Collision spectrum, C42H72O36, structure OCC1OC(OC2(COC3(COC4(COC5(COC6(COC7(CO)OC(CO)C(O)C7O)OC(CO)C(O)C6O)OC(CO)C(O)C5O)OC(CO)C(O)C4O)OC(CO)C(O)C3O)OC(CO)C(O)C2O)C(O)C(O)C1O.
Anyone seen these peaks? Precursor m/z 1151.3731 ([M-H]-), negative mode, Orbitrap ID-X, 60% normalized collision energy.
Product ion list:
+++ [above 30% of base peak] at m/z 113.0240 [C5H5O3-] 101.0239 [C4H5O3-] 89.0236 71.0133 [C3H3O2-].
